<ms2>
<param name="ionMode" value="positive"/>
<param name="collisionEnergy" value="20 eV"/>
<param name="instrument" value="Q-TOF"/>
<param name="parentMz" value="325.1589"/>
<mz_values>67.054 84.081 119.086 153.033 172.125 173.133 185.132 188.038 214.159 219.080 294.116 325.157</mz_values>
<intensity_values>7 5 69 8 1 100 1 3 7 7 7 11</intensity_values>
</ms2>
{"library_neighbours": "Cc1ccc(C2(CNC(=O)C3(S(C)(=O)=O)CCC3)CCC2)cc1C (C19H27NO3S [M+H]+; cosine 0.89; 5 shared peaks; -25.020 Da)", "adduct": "[M+H]+", "neutral_mass": "324.1508", "candidate_formulas": "C24H20O (+0.6 ppm), C16H24N2O3S (+2.7 ppm), C18H25ClO3 (+7.4 ppm), C15H23F3O4 (-9.9 ppm); 39 CHNOPSFCl formulas within 10 ppm", "formula": "C16H24N2O3S", "precursor_ion": "C16H25N2O3S+", "fragments": "214.159 C15H20N+; 173.133 C13H17+; 153.033 C3H9N2O3S+; 119.086 C9H11+; 67.054 C5H7+", "smiles": "CNS(=O)(=O)CC(=O)NCC1(c2ccc(C)c(C)c2)CCC1"}
